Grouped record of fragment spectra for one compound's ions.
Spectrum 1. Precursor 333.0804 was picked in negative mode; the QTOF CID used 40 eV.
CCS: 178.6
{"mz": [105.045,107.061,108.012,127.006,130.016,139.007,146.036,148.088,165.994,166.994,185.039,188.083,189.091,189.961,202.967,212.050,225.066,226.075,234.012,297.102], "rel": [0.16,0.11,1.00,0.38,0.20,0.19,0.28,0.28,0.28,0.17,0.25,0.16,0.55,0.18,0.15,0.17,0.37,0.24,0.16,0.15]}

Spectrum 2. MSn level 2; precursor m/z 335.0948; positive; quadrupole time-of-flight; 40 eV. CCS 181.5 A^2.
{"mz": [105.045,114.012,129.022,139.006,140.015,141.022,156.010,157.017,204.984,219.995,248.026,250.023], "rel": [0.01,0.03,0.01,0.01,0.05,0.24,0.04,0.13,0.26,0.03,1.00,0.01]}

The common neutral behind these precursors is 334.0877 from 333.0804 as [M-H]-; 334.0875 from 335.0948 as [M+H]+.
- Suggest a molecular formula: C12H19ClN4O3S
- What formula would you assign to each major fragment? from the [M-H]- precursor, 212.050 C8H10N3O2S-, 189.961 C5H3ClN2O2S-, 185.039 C7H9N2O2S-, 139.007 C6H4ClN2-, 127.006 C5H4ClN2-
- Best-matching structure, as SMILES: CCCNC(=O)CNS(=O)(=O)c1cnc(NCC)c(Cl)c1
- What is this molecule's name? 2-[5-chloro-6-(ethylamino)pyridine-3-sulfonamido]-N-propylacetamide
